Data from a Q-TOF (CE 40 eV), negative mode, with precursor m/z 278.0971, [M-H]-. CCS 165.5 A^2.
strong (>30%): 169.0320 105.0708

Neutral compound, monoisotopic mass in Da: 279.1041. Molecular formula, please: C13H17N3O2S. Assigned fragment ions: 169.0320 C8H9O2S-, 105.0708 C8H9-. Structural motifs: sulfonamide, benzene ring, pyrazole. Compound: N-(1-ethyl-1H-pyrazol-4-yl)-2,4-dimethylbenzene-1-sulfonamide. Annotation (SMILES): CCn1cc(NS(=O)(=O)c2ccc(C)cc2C)cn1.
